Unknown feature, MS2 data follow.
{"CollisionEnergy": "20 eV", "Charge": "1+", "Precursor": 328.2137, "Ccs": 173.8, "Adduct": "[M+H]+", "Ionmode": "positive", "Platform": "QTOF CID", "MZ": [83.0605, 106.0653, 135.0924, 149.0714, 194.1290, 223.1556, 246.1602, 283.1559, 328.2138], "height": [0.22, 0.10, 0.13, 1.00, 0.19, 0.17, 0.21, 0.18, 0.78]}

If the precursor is [M+H]+, then M = 328.2137 - 1.0073 = 327.2064 Da.
At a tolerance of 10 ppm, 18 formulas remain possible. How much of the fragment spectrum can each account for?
C10H27ClFN9 +0.7 ppm, 61%
C18H25N5O +1.6 ppm, 94%
C15H26FN5O2 -1.9 ppm, 76%
C16H30N3O2P -3.5 ppm, 75%
C15H29N5OS -8.7 ppm, 76%
We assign C18H25N5O, which fits the MS/MS peaks best (+1.6 ppm; RDBE = 9).
Assign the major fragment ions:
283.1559 C16H19N4O+, loss of dimethylamine or ethylamine (C2H7N)
246.1602 C14H20N3O+, loss of C4H6N2
194.1290 C10H16N3O+, loss of C8H10N2
149.0714 C8H9N2O+, loss of C10H17N3
83.0605 C4H7N2+, loss of C14H19N3O
Structure: CCN1C(=O)CC(CNCc2cnccc2C)C1c1nccn1C (C18H25N5O).
